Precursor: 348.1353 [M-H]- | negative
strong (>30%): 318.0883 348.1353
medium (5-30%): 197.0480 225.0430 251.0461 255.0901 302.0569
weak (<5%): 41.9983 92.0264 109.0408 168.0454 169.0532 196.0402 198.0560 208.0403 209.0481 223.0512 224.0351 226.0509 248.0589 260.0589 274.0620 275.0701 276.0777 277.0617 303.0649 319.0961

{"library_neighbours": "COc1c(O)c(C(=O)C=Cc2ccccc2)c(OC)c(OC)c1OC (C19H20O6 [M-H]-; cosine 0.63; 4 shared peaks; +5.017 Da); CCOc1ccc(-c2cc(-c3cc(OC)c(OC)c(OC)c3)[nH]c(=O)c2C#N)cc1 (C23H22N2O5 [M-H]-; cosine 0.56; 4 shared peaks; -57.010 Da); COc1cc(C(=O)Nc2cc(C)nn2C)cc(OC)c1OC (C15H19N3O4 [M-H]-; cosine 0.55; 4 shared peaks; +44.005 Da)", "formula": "C20H19N3O3", "fragments": "318.0883 C18H12N3O3-; 225.0430 C13H7NO3-; 197.0480 C12H7NO2-", "smiles": "CCOc1ccc(C(=O)Nc2ccc(Oc3ccc(C)nn3)cc2)cc1", "instrument": "Orbitrap ID-X, MSn scans merged into one pseudo-MS2", "collision_energy": "NCE 20/40/45/60 merged"}
